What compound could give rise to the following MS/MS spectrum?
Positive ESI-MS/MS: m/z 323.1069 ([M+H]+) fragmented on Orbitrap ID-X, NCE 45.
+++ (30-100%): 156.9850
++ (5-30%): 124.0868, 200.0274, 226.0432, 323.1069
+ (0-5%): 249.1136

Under [M+H]+, neutral M equals 323.1069 - 1.0073 = 322.0996 Da.
Formula: C15H16ClFN4O, -0.1 ppm, RDBE 9 (one of 36 candidates at 5 ppm).
Annotated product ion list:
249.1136 C15H13N4+, loss of ClFH4O
226.0432 C11H10ClFNO+, loss of C4H7N3
200.0274 C9H8ClFNO+, loss of C6H9N3
156.9850 C7H3ClFO+, loss of C8H14N4
124.0868 C6H10N3+, loss of C9H7ClFNO
Portions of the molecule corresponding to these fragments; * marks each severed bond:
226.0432 *CCN(CC*)C(=O)c1c(F)cccc1Cl
156.9850 *C(=O)c1c(F)cccc1Cl
Best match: C1CN(c2nccn2C)CCN1C(=O)c1c(F)cccc1Cl [C15H16ClFN4O]
